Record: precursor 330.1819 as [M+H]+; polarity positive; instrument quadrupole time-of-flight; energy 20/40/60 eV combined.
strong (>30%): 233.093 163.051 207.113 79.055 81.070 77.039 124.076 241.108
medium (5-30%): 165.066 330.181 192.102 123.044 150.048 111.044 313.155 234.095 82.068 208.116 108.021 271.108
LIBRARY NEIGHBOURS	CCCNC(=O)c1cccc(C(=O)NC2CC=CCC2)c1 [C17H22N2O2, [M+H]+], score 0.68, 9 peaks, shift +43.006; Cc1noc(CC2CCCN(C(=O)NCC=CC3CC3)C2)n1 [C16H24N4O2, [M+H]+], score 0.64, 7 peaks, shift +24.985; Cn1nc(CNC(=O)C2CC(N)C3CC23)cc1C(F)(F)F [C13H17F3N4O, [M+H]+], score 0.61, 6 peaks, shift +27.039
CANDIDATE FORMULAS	C11H23N9OS (0.0 ppm), C18H23N3O3 (+2.1 ppm), C12H25F2N3O5 (-4.9 ppm), C14H29ClFNO4 (-7.0 ppm), C13H29F2N3S2 (-7.5 ppm); 35 CHNOPSFCl formulas within 10 ppm
FORMULA	C18H23N3O3
SMILES	CCCOc1ccc(-c2noc(C3CC(N)C4CC34)n2)cc1OC
